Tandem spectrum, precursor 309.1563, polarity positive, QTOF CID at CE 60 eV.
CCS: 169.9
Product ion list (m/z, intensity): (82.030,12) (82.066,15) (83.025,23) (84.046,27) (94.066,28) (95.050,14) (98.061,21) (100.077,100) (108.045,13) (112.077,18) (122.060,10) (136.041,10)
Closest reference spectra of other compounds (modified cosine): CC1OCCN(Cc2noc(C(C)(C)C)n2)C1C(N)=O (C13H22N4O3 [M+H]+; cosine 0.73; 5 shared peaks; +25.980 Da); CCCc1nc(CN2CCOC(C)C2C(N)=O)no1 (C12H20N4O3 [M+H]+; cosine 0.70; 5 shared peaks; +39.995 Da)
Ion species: [M+H]+
Monoisotopic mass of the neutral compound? 308.1485
Determine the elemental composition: C14H20N4O4
Which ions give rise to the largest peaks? 100.077 C5H10NO+, 94.066 C6H8N+, 84.046 C4H6NO+
Structure, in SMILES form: CC(=O)N1CC(C(=O)N2CCOC(C)C2c2nc(C)no2)C1
